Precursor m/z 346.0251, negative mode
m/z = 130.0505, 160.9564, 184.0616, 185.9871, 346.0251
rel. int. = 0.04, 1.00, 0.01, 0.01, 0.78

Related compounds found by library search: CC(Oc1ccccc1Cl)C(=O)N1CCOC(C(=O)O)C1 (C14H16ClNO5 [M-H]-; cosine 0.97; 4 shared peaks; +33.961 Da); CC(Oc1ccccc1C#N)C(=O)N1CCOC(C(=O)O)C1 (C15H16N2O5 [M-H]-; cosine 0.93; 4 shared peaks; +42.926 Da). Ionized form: [M-H]-. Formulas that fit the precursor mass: C14H15Cl2NO5 (-1.0 ppm), C14H5N9OS (-4.0 ppm), C11H6ClF4N7 (+4.2 ppm); 113 CHNOPSFCl formulas within 10 ppm. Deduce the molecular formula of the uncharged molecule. C14H15Cl2NO5. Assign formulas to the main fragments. 160.9564 C6H3Cl2O-, 130.0505 C5H8NO3-. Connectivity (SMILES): CC(Oc1cccc(Cl)c1Cl)C(=O)N1CCOC(C(=O)O)C1. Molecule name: 4-[2-(2,3-dichlorophenoxy)propanoyl]morpholine-2-carboxylic acid. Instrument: Bruker timsTOF Pro 2. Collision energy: 20 eV. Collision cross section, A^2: 175.1.
